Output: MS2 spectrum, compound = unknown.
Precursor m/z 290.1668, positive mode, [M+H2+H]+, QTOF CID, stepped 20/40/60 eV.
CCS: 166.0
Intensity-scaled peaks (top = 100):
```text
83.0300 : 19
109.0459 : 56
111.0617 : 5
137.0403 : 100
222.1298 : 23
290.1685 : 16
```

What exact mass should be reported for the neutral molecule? 287.1434. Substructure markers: 109.0459 = fluorobenzyl. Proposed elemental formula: C16H18FN3O. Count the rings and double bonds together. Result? 9. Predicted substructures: amide, benzene ring, piperidine, pyrazole, aryl fluoride. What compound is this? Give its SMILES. Cc1ccc(F)cc1C(=O)N1CCCC(n2cccn2)C1.
